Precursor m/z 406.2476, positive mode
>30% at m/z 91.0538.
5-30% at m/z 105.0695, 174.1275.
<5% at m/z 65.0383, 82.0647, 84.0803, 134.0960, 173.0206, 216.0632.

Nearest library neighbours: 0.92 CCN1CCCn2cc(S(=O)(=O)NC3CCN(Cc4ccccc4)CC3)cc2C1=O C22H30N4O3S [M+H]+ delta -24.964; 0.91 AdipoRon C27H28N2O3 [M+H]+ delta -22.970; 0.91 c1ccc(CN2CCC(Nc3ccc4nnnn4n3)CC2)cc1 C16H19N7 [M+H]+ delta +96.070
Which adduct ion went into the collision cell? [M+H]+
Which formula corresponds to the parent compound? C25H31N3O2
Ion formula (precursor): C25H32N3O2+
Fragment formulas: 174.1275 C12H16N+; 105.0695 C8H9+; 91.0538 C7H7+
IHD? 12
Structural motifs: amide; lactam; tertiary amine; benzene ring; piperidine
Identify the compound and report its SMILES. O=C(NC1CCN(Cc2ccccc2)CC1)C1CC(=O)N(CCc2ccccc2)C1
Record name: N-(1-BENZYLPIPERIDIN-4-YL)-5-OXO-1-(2-PHENYLETHYL)PYRROLIDINE-3-CARBOXAMIDE
Instrument: Orbitrap ID-X
CE: NCE 60%
